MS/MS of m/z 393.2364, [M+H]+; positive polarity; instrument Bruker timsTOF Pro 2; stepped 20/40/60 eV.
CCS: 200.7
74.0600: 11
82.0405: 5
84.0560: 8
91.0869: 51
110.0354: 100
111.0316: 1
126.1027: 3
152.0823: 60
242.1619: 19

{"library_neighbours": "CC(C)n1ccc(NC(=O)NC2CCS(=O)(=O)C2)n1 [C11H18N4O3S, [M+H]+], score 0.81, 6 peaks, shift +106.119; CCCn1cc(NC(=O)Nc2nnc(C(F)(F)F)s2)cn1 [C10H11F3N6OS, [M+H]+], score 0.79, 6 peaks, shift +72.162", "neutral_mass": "392.2284", "formula": "C17H28N8O3", "precursor_ion": "C17H29N8O3+", "smiles": "c1(NC(=O)NCC(O)CNC(=O)Nc2ccnn2C(C)C)ccnn1C(C)C"}
